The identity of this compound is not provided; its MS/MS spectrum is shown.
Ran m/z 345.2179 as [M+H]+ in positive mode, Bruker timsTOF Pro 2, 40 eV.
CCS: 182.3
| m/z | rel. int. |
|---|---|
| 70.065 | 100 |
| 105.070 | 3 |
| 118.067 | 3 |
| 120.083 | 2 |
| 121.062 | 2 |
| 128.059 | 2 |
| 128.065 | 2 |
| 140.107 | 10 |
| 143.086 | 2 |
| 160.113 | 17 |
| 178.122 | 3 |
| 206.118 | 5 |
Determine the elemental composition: C20H28N2O3
Functional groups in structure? amide; benzene ring; morpholine; pyrrolidine
SMILES: C1C(c2ccccc2)OC(C)CN1C(=O)C1CCCN1C(=O)CCC
